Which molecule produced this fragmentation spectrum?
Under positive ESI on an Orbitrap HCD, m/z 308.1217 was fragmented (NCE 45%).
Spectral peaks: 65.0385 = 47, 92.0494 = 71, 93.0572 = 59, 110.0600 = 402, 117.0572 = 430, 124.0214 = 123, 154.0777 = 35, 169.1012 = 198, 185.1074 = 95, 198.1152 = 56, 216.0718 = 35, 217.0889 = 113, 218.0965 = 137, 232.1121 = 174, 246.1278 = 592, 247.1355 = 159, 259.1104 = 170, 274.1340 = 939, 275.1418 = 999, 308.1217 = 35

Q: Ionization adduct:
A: [M+H]+
Q: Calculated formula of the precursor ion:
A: C18H18N3S+
Q: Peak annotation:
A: 216.0718 C12H12N2S+; 185.1074 C12H13N2+; 124.0214 C6H6NS+; 93.0572 C6H7N+; 92.0494 C6H6N+
Q: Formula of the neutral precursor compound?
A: C18H17N3S
Q: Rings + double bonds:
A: 12
Q: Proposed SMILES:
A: CCc1ccc(-c2ccc(SCc3ccccn3)nn2)cc1
